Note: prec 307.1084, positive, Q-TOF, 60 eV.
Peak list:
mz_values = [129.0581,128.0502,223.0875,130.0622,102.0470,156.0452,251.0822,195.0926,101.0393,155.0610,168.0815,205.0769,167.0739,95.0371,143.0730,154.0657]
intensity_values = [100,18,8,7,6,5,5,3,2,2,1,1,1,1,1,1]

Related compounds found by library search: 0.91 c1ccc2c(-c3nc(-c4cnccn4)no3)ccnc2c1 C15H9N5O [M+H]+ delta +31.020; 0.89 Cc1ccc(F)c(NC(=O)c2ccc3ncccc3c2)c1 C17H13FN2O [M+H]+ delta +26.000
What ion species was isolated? [M+H]+
What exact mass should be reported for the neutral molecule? 306.1004
Which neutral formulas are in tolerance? C18H14N2O3 (+2.2 ppm), C12H16F2N2O5 (-5.2 ppm), C18H14F4 (-6.7 ppm); 52 CHNOPSFCl formulas within 10 ppm
Give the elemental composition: C18H14N2O3
What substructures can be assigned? amide; benzene ring; pyridine
Structure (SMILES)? O=C(Nc1ccc2c(c1)OCCO2)c1ccc2ncccc2c1
